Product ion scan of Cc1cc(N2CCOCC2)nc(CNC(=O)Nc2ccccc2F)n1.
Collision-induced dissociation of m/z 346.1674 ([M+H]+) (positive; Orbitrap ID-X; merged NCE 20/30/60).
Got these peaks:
- big peaks, over 30%: 209.1397
- mid-size peaks, 5 to 30%: 86.0599, 107.0603, 180.1133, 192.1132, 235.1191, 346.1664
- small peaks, up to 5%: 66.0337
